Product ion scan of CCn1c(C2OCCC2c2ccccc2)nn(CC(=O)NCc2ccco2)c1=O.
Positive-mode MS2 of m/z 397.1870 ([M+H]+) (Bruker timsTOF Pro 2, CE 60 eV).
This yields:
TALL (> 30 %):
81.034
MEDIUM (5–30 %):
147.081, 91.055
SHORT (≤ 5 %):
117.071
Ion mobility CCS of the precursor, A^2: 194.2
